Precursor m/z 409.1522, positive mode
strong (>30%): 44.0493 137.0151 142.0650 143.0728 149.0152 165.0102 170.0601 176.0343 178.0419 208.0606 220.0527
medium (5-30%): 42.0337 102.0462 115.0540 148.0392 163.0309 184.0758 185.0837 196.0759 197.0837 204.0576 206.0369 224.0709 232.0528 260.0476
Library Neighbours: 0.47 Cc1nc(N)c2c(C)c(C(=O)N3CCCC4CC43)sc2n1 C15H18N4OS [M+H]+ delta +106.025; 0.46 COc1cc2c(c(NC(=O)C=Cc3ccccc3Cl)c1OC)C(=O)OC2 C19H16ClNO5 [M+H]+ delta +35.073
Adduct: [M+H]+
Candidate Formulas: C20H25ClN2O5 (-0.7 ppm), C12H29ClN4O7S (+0.9 ppm), C12H25N8O4PS (-1.9 ppm), C13H30ClFN4O3S2 (+4.3 ppm); 85 CHNOPSFCl formulas within 5 ppm
Formula: C20H25ClN2O5
Fragments: 208.0606 C10H10NO4+; 178.0419 C10H9ClN+; 170.0601 C11H8NO+; 142.0650 C10H8N+; 44.0493 C2H6N+
Rdbe: 9
Class: Pyridines and derivatives / Hydropyridines
Name: Levamlodipine
Smiles: CCOC(=O)C1=C(COCCN)NC(C)=C(C(=O)OC)C1c1ccccc1Cl
Instrument: Orbitrap ID-X
Collision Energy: NCE 60
